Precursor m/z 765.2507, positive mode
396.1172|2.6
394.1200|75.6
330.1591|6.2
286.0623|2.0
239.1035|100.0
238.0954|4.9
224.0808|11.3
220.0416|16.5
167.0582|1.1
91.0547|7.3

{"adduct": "[2M+Na]+", "formula": "C19H21N3O3S", "fragments": "238.0954 C12H13N3NaO+; 91.0547 C7H7+", "smiles": "CCc1ccc(-c2noc(C(C)NS(=O)(=O)Cc3ccccc3)n2)cc1", "instrument": "Bruker timsTOF Pro 2", "collision_energy": "60 eV", "ccs": "259.6"}
